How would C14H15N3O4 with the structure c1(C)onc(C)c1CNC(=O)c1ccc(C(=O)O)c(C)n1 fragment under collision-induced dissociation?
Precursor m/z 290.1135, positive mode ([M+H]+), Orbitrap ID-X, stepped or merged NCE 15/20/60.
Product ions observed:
BEGIN PEAKS
42.034 | 3 <C2H4N+>
43.018 | 9 <C2H3O+>
68.049 | 76 <C4H6N+>
110.060 | 100 <C6H8NO+>
136.039 | 3 <C7H6NO2+>
154.050 | 6
181.061 | 7 <C8H9N2O3+>
193.061 | 10 <C9H9N2O3+>
290.114 | 4 <C14H16N3O4+>
END PEAKS
